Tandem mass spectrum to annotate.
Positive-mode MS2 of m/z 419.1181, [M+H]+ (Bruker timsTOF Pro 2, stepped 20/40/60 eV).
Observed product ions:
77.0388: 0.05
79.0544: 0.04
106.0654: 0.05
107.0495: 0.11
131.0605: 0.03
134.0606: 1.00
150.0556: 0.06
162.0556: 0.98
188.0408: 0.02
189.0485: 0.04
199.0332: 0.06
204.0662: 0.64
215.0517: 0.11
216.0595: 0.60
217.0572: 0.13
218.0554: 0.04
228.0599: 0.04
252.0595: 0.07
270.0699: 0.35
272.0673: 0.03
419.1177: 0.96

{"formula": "C22H18N4O3S", "smiles": "O=C(CCN1C(=O)COc2ccccc21)Nc1ccc(-c2cn3ccsc3n2)cc1"}
